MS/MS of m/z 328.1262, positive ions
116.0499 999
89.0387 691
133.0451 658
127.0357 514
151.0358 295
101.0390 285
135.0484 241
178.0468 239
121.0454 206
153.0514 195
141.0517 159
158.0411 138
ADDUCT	[M+H]+
NEUTRAL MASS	327.1183
FORMULA	C18H15F2N3O
PRECURSOR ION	C18H16F2N3O+
FRAGMENTS	133.0451 C9H6F+; 116.0499 C8H6N+; 89.0387 C7H5+
SMILES	N#Cc1cccc(CNC(=O)N2CCc3c(F)ccc(F)c3C2)c1
NAME	N-[(3-cyanophenyl)methyl]-5,8-difluoro-1,2,3,4-tetrahydroisoquinoline-2-carboxamide
INSTRUMENT	Bruker timsTOF Pro 2
COLLISION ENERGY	60 eV
CCS	180.8
